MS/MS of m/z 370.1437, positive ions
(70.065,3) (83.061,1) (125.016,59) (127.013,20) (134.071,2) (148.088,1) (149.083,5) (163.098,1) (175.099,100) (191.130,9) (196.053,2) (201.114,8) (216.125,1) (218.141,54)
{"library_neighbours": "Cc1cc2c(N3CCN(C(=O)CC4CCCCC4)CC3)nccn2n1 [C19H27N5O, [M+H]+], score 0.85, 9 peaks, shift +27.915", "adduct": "[M+H]+", "neutral_mass": "369.1356", "candidate_formulas": "C19H20ClN5O (+2.1 ppm), C16H26ClF2NO2S (+6.3 ppm), C12H16F5N7O (+7.5 ppm), C25H17F2N (+9.5 ppm); 88 CHNOPSFCl formulas within 10 ppm", "formula": "C19H20ClN5O", "groups": "amide, nitrile, benzene ring, piperazine, aryl chloride", "smiles": "Cc1nnc(N2CCN(C(=O)Cc3ccccc3Cl)CC2)c(C#N)c1C", "instrument": "Bruker timsTOF Pro 2", "collision_energy": "40 eV", "ccs": "173.6"}
